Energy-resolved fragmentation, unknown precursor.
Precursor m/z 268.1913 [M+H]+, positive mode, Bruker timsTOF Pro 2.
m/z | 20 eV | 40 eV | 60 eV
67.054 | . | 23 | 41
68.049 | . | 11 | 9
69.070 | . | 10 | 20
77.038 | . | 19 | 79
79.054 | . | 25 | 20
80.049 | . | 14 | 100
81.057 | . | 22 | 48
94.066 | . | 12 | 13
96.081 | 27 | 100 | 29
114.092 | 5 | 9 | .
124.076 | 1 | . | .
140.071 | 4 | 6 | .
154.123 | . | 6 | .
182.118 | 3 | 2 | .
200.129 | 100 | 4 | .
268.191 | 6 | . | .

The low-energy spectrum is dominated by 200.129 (C10H18NO3+), the high-energy spectrum by 80.049 (C5H6N+).
Q: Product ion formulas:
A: 200.129 C10H18NO3+; 96.081 C6H10N+; 94.066 C6H8N+; 81.057 C5H7N+; 80.049 C5H6N+; 79.054 C6H7+; 77.038 C6H5+; 69.070 C5H9+
Q: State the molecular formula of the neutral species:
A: C15H25NO3
Q: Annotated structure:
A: CCC(OC1CCCC1)C(=O)N1CC(O)(C2CC2)C1
Q: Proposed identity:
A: 2-(cyclopentyloxy)-1-(3-cyclopropyl-3-hydroxyazetidin-1-yl)butan-1-one
